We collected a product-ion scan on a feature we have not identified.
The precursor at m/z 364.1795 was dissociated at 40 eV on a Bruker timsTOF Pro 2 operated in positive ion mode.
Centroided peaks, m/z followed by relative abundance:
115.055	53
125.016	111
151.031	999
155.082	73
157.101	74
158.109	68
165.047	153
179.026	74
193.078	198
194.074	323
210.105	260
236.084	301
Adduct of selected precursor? [M+H]+
From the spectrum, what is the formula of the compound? C19H26ClN3O2
Structure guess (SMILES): C1CN(C(=O)NCC2CC(=O)N(C)C2)CCC1(C)c1cccc(Cl)c1
